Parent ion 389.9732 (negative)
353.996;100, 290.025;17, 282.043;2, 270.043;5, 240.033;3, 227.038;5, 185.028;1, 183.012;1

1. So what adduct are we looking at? [M+Cl]-
2. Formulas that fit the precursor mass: C13H7ClF5NO3 (+0.9 ppm), C19H8ClF2NS (+1.1 ppm), C12H15Cl2NO5S (-2.8 ppm), C16H15Cl2NS2 (+4.2 ppm); 64 CHNOPSFCl formulas within 5 ppm
3. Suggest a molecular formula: C12H15Cl2NO5S
4. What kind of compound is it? Benzenesulfonyl compounds
5. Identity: thiamphenicol
6. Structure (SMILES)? CS(=O)(=O)c1ccc(C(O)C(CO)NC(=O)C(Cl)Cl)cc1
7. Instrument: Orbitrap ID-X
8. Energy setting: NCE 20%
